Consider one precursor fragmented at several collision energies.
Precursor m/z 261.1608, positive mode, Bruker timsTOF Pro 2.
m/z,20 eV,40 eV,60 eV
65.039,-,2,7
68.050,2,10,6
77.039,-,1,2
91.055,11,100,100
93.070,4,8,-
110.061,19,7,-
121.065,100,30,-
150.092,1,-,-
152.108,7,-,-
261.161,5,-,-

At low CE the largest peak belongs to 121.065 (C8H9O+); by high CE, 91.055 (C7H7+) is largest.
Note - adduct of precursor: [M+H]+. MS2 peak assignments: 121.065 C8H9O+; 110.061 C6H8NO+; 91.055 C7H7+; 68.050 C4H6N+. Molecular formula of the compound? C15H20N2O2. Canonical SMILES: COc1ccccc1CN(C)Cc1c(C)noc1C.
